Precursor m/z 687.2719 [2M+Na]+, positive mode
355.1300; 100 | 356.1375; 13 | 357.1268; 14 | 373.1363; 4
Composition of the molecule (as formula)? C17H21ClN4O. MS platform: Bruker timsTOF Pro 2. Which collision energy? 60 eV. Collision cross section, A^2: 244.2.
